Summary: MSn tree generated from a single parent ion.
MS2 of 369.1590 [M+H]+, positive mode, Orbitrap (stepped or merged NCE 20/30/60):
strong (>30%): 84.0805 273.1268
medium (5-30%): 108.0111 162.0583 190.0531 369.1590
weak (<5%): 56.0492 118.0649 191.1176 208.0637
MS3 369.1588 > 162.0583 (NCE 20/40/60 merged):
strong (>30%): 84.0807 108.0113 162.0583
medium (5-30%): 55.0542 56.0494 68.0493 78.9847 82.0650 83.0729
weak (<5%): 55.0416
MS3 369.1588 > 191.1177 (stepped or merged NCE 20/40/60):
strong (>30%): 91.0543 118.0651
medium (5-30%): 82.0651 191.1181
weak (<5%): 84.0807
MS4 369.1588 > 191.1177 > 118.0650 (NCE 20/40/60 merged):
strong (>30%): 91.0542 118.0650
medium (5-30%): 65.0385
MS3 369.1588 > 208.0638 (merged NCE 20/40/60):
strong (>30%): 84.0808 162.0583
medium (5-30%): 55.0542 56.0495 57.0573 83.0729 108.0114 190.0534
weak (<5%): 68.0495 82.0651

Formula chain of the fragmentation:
C16H25N4O4S+ -(C10H13N3O2)-> C6H12NO2S+
C16H25N4O4S+ -(C5H10N2O3S)-> C11H15N2O+ -(C3H7NO)-> C8H8N+
Formula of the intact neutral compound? C16H24N4O4S. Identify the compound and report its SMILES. CS(=O)(=O)N1CCC(C(=O)N2CCCC(Oc3cnccn3)C2)CC1.
